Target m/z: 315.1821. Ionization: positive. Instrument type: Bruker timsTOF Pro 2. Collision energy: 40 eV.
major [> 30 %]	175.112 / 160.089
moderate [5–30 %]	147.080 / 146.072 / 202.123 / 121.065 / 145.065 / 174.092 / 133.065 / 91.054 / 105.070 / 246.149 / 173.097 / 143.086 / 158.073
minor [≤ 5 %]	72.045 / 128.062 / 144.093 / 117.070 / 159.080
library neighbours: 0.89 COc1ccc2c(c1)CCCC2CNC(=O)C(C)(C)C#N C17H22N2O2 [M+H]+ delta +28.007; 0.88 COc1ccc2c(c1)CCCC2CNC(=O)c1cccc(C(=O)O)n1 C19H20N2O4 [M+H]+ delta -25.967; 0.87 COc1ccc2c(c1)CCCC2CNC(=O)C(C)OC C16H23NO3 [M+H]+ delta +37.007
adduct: [M+H]+
candidate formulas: C10H22N10S (-0.4 ppm), C17H22N4O2 (+1.7 ppm), C12H23ClN8 (+4.5 ppm), C11H27ClN4O4 (+8.7 ppm); 28 CHNOPSFCl formulas within 10 ppm
formula: C17H22N4O2
fragments: 202.123 C13H16NO+, 175.112 C12H15O+, 147.080 C10H11O+
smiles: C1c2cc(OC)ccc2C(C)N(C(=O)CCn2ccnn2)C1C
